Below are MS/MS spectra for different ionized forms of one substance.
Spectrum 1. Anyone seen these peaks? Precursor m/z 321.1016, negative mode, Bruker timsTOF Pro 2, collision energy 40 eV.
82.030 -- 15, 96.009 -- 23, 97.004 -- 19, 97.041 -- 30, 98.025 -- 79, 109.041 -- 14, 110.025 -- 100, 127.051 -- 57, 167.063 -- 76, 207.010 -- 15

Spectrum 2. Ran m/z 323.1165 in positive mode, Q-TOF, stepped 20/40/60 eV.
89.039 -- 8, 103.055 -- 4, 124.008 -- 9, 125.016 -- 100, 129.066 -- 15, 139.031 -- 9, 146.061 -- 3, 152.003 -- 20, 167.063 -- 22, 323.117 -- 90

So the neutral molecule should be 322.1089 from 321.1016 as [M-H]-, 322.1092 from 323.1165 as [M+H]+.
formula: C16H19ClN2O3
fragments: from the [M+H]+ precursor, 167.063 C10H12Cl+; 152.003 C8H5ClO+; 129.066 C5H9N2O2+; 125.016 C7H6Cl+; 124.008 C7H5Cl+
smiles: CC(C)C(C(=O)N1CC2(CNC(=O)O2)C1)c1cccc(Cl)c1
